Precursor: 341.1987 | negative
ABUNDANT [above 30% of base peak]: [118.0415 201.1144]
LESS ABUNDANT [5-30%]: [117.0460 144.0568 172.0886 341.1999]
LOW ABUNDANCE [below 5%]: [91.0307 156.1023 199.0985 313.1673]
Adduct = [M-H]-
Formula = C19H26N4O2
Precursor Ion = C19H25N4O2-
Smiles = CC(C)C1CCOC1C(=O)N1CCC(Nc2ccc(C#N)cn2)CC1
Instrument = Bruker timsTOF Pro 2
Collision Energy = 40 eV
Ccs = 192.1
